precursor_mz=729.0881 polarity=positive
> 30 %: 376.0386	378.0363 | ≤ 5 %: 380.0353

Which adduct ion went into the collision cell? [2M+Na]+. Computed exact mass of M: 353.0489. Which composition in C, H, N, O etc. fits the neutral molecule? C16H16ClNO4S. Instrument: Bruker timsTOF Pro 2. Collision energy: 40 eV. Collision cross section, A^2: 258.0.
